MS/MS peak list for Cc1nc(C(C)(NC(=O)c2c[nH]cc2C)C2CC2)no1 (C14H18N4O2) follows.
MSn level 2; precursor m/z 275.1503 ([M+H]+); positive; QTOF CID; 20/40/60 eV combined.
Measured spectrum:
- 80.050[9] C5H6N+
- 82.066[13] C5H8N+
- 92.050[6] C6H6N+
- 108.045[100] C6H6NO+
- 109.077[6] C6H9N2+
- 125.072[12] C6H9N2O+
- 151.087[18] C8H11N2O+
- 275.149[2]
